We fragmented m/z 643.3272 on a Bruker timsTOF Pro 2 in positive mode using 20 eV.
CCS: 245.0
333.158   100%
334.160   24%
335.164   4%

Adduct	[2M+Na]+
Formula	C19H22N2O2
Fragments	333.158 C19H22N2NaO2+
